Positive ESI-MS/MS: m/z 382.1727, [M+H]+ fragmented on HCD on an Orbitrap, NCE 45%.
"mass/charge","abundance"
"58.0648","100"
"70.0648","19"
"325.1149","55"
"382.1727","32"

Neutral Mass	381.1653
Candidate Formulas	C22H21F2N3O (+0.4 ppm), C17H30ClFNO3P (+4.8 ppm), C11H23F4N5O5 (+5.0 ppm); 41 CHNOPSFCl formulas within 5 ppm
Formula	C22H21F2N3O
Precursor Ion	C22H22F2N3O+
Fragments	325.1149 C19H15F2N2O+, 70.0648 C4H8N+, 58.0648 C3H8N+
Class	Diazinanes / Piperazines
Smiles	CN1CCN(c2ccc(-c3ccncc3-c3cc(F)c(O)c(F)c3)cc2)CC1
